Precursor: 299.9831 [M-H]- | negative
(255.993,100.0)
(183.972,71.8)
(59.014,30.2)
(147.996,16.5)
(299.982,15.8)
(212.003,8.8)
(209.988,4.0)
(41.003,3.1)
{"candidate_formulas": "C16H3ClF3N (-0.8 ppm), C11H9ClNO5P (-1.0 ppm), C12H9Cl2NO4 (-1.6 ppm), C6H3F4N5O3S (+3.7 ppm), C10H7NO8S (+3.8 ppm); 27 CHNOPSFCl formulas within 5 ppm", "formula": "C12H9Cl2NO4", "precursor_ion": "C12H8Cl2NO4-", "fragments": "255.993 C11H8Cl2NO2-, 183.972 C8H4Cl2N-, 59.014 C2H3O2-", "diagnostic_ions": "59.014 = acetate or sugar cross-ring ion", "class": "Organoheterocyclic compounds > Indoles and derivatives > Indolecarboxylic acids and derivatives", "smiles": "O=C(O)CCc1c(C(=O)O)[nH]c2cc(Cl)cc(Cl)c12", "instrument": "Orbitrap ID-X, MSn scans merged into one pseudo-MS2", "collision_energy": "NCE 15/20/40/60 merged"}
